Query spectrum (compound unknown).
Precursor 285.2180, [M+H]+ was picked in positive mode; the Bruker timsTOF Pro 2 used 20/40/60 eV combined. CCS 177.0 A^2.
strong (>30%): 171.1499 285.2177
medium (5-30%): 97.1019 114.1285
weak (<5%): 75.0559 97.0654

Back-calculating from [M+H]+, 285.2180 - 1.0073 yields a neutral mass of 284.2107 Da.
Of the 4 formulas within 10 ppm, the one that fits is C15H28N2O3 (+2.6 ppm, RDBE 3).
So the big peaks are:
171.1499 C9H19N2O+, loss of C6H10O2
114.1285 C7H16N+, loss of C8H13NO3
97.1019 C7H13+, loss of C8H16N2O3
97.0654 C6H9O+, loss of C9H20N2O2
In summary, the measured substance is O1CCC(CO)(NCC(=O)NC2CCC(C)CC2)CC1, of composition C15H28N2O3.
